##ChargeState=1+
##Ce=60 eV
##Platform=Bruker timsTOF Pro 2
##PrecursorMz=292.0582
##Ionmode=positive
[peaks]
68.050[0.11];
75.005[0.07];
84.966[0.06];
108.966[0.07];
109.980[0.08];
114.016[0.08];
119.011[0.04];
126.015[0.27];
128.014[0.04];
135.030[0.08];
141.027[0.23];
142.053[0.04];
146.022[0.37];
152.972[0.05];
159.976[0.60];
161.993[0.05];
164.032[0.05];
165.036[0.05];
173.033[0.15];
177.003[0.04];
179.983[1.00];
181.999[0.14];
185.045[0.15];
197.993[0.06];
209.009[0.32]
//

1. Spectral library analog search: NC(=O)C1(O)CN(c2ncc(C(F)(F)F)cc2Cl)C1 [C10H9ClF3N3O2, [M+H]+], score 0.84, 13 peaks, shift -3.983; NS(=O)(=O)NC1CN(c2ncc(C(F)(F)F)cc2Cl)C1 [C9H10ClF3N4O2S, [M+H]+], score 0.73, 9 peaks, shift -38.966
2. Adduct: [M+H]+
3. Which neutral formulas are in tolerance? C13H5N7O2 (+1.5 ppm), C9H10FN3O7 (+2.2 ppm), C10H9ClF3N5 (+3.7 ppm), C10H11F2N3O3S (+6.9 ppm); 52 CHNOPSFCl formulas within 10 ppm
4. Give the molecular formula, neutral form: C10H9ClF3N5
5. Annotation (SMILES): c1(NCCc2c[nH]nn2)ncc(C(F)(F)F)cc1Cl
6. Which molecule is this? 3-chloro-N-[2-(1H-1,2,3-triazol-4-yl)ethyl]-5-(trifluoromethyl)pyridin-2-amine
